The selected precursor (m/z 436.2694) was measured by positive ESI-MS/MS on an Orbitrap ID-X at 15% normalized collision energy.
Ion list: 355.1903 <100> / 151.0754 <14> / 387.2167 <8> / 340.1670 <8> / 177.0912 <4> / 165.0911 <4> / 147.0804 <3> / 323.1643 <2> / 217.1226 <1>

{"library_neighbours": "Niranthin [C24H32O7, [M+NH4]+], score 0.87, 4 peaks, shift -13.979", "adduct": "[M+NH4]+", "candidate_formulas": "C24H34O6 (+0.1 ppm), C12H35ClN10O2S (+0.5 ppm), C17H34N6O4S (-1.6 ppm), C16H32FN8O2P (-3.4 ppm), C18H35F4N2O2P (-4.0 ppm); 42 CHNOPSFCl formulas within 5 ppm", "formula": "C24H34O6", "fragments": "387.2167 C23H31O5+, 355.1903 C22H27O4+, 151.0754 C9H11O2+", "rdbe": "8", "np_class": "Shikimates and Phenylpropanoids; Lignans; Dibenzylbutane lignans", "groups": "methoxy; benzene ring", "name": "Phyllanthin", "smiles": "O(C)c1ccc(CC(COC)C(COC)Cc2ccc(OC)c(OC)c2)cc1OC", "main_genus": "Phyllanthus"}
